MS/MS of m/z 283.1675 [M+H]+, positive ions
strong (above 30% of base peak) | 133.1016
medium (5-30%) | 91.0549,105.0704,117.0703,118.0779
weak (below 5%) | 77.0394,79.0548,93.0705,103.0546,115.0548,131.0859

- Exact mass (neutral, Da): 282.1593
- Formulas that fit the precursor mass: C15H18N6 (+3.3 ppm), C19H22O2 (-6.2 ppm), C14H28ClFS (+6.4 ppm); 20 CHNOPSFCl formulas within 10 ppm
- Give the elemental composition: C15H18N6
- SMILES: CC(C)c1cccc(Cn2cnc3c(N)nc(N)nc32)c1
- Instrument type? Bruker timsTOF Pro 2
- Energy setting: 40 eV
- CCS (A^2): 170.6
